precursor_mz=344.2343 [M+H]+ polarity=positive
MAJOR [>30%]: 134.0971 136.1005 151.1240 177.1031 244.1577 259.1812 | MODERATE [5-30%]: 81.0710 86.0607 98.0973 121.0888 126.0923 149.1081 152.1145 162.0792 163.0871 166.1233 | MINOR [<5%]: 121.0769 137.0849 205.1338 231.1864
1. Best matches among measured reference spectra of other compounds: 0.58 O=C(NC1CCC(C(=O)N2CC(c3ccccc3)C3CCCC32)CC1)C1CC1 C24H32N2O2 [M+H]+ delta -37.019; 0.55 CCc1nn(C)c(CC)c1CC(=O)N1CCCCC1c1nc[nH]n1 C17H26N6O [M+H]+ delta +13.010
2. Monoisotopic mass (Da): 343.2260
3. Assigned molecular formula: C20H29N3O2
4. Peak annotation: 259.1812 C16H23N2O+; 244.1577 C15H20N2O+; 177.1031 C10H13N2O+; 166.1233 C10H16NO+; 151.1240 C9H15N2+; 149.1081 C9H13N2+; 136.1005 C8H12N2+; 134.0971 C9H12N+
5. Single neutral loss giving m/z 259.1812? C4H7NO
6. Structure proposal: Cc1c(NC(=O)C2CCC(NC(=O)C3CC3)CC2)cccc1N(C)C
7. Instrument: Bruker timsTOF Pro 2
8. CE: 40 eV
9. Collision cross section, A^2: 200.9
